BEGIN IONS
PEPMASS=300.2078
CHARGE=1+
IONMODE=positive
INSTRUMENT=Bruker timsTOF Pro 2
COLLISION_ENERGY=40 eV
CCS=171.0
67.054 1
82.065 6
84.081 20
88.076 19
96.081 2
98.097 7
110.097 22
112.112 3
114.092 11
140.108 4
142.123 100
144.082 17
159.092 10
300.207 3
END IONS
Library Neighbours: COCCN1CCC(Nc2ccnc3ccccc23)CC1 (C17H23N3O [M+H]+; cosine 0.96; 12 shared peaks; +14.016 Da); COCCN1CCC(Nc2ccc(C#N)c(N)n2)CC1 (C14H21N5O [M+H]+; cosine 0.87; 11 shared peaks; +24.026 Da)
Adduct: [M+H]+
Formula: C18H25N3O
Diagnostic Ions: 84.081 = tetrahydropyridinium (piperidine type)
Name: N-[1-(2-methoxyethyl)piperidin-4-yl]-6-methylquinolin-4-amine
Smiles: COCCN1CCC(Nc2ccnc3ccc(C)cc23)CC1
